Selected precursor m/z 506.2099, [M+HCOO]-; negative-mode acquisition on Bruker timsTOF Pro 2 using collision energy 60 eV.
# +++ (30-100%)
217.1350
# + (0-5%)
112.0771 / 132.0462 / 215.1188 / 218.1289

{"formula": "C27H28FN3O3", "fragments": "217.1350 C13H17N2O-; 215.1188 C13H15N2O-", "smiles": "c1cc(F)ccc1Oc1ccccc1CNC(=O)N1CCC(C(=O)NCc2ccccc2)CC1"}
